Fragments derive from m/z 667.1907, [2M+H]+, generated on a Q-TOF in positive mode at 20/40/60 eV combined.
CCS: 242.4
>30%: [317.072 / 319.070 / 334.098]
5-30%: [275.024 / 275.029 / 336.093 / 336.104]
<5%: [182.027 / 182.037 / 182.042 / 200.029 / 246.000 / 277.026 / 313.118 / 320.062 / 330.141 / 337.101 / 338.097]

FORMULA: C13H20ClN3O3S
FRAGMENTS: 334.098 C13H21ClN3O3S+; 317.072 C13H18ClN2O3S+
RDBE: 5
SMILES: CC(C)N(C)S(=O)(=O)c1ccc(Cl)c(C(=O)NCCN)c1
